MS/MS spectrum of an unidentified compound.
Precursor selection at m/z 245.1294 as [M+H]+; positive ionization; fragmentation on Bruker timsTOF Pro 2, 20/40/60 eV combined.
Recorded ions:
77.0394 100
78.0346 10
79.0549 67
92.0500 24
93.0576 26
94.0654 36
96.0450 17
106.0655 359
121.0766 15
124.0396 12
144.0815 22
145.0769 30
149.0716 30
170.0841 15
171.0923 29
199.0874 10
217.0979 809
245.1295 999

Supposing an [M+H]+ ion, M works out to 245.1294 - 1.0073 = 244.1221 Da.
Filtering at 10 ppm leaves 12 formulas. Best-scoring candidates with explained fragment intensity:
C7H16N8S +1.1 ppm, 90%
C6H18ClFN6O +2.7 ppm, 76%
C14H16N2O2 +3.9 ppm, 100%
C11H20ClF3 +6.4 ppm, 50%
C9H17ClN6 +7.4 ppm, 92%
Only C14H16N2O2 explains m/z 171.0923, assigning it to C11H11N2+; C9H17ClN6 does not.
The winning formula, C14H16N2O2, shows a +3.9 ppm deviation and RDBE 8.
Formulas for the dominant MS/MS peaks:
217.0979 C12H13N2O2+, loss of ethylene (C2H4)
145.0769 C9H9N2+, loss of C5H8O2
106.0655 C7H8N+, loss of C7H9NO2
94.0654 C6H8N+, loss of C8H9NO2
79.0549 C6H7+, loss of C8H10N2O2
77.0394 C6H5+, loss of C8H12N2O2
Here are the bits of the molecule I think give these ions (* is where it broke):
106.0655 *Cc1cncc(C)c1
94.0654 *c1cncc(C)c1
It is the C14H16N2O2 compound drawn as Cc1cncc(CN2C(=O)CC3(CCC3)C2=O)c1.
Exact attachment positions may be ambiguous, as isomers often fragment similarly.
